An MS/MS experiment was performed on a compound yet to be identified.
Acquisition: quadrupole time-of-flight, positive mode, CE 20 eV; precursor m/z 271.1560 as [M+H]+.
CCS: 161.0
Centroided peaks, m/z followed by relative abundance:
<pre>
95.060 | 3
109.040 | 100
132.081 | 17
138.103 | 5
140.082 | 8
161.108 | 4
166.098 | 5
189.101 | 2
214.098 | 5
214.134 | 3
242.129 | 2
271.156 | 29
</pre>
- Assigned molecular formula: C15H18N4O
- SMILES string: CN1CCN(C(=O)c2cnn(C)c2)c2ccccc2C1
